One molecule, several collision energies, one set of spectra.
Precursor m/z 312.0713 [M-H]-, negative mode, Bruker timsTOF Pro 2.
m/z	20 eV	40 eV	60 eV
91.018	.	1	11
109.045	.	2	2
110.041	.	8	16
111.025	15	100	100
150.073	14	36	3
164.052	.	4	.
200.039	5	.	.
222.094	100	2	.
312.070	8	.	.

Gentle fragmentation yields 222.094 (C12H13FNO2-) as the main ion, while stronger fragmentation makes 111.025 (C6H4FO-) the main ion.
Fragments	222.094 C12H13FNO2-, 150.073 C9H9FN-, 111.025 C6H4FO-, 91.018 C6H3O-
Formula	C14H16FNO4S
Smiles	CC(Oc1cccc(F)c1)C(=O)NC1(C(=O)O)CCSC1
